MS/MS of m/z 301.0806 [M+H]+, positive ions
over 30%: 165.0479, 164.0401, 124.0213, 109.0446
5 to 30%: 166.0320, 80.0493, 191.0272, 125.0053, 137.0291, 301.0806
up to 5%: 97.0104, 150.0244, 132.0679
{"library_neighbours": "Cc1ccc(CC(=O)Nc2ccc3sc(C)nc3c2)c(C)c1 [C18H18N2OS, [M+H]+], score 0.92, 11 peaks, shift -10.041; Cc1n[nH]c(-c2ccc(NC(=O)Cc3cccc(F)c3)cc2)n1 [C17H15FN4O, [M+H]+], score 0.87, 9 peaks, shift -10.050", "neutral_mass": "300.0733", "candidate_formulas": "C16H13FN2OS (+0.2 ppm), C9H21N2O3PS2 (+0.7 ppm), C14H15F2O3P (+2.1 ppm); 24 CHNOPSFCl formulas within 5 ppm", "formula": "C16H13FN2OS", "diagnostic_ions": "109.0446 = fluorobenzyl", "smiles": "Cc1nc2ccc(NC(=O)Cc3ccc(F)cc3)cc2s1", "instrument": "Orbitrap ID-X", "collision_energy": "NCE 60%"}
